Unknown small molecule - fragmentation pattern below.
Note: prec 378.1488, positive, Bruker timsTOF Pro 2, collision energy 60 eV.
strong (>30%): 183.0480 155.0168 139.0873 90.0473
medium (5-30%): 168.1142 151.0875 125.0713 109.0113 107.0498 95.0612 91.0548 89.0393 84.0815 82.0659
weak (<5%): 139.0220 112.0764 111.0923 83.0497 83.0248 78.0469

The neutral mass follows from [M+H]+ as 378.1488 - 1.0073 = 377.1415 Da.
Formula: C18H23N3O4S, +1.6 ppm, RDBE 9 (one of 99 candidates at 10 ppm).
Which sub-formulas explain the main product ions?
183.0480 C9H11O2S+, loss of C9H13N3O2
155.0168 C7H7O2S+, loss of C11H17N3O2
139.0873 C7H11N2O+, loss of C11H13NO3S
107.0498 C7H7O+, loss of C11H17N3O3S
91.0548 C7H7+, loss of C11H17N3O4S; benzyl/tropylium
90.0473 C7H6+, loss of C11H18N3O4S
89.0393 C7H5+, loss of C11H19N3O4S
84.0815 C5H10N+, loss of C13H14N2O4S; tetrahydropyridinium (piperidine type)
82.0659 C5H8N+, loss of C13H16N2O4S
The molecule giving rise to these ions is CCS(=O)(=O)c1cccc(CC(=O)N2CCCC(c3nc(C)no3)C2)c1 (C18H23N3O4S).
